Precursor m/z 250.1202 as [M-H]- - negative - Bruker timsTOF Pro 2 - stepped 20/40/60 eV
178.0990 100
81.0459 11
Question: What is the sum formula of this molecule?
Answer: C12H17N3O3
Question: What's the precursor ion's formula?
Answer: C12H16N3O3-
Question: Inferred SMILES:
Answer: Cc1cc(C(=O)N(CCC(=O)O)CC2CC2)n[nH]1
